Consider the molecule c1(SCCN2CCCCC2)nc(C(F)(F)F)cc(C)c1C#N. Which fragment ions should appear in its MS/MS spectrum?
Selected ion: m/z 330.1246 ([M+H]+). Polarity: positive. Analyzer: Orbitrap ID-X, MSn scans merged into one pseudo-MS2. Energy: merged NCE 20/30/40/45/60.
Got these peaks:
{"data": [[330.1241,38,"C15H19F3N3S+"],[245.0353,92,"C10H8F3N2S+"],[225.0292,15,"C10H7F2N2S+"],[217.0241,9],[187.0476,9,"C8H6F3N2+"],[183.0916,100],[112.1119,58,"C7H14N+"],[105.0445,13],[78.0337,42],[58.9949,11,"C2H3S+"],[56.0494,9,"C3H6N+"]]}
